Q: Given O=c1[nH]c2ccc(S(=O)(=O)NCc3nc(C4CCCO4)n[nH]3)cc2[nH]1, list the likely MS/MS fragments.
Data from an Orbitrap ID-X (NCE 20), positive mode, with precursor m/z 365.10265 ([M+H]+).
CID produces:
* 365.10159 100
* 169.10826 40
* 134.07114 27
* 151.09766 16
* 170.09229 15
* 197.00128 13
* 152.08162 12
* 347.09146 6
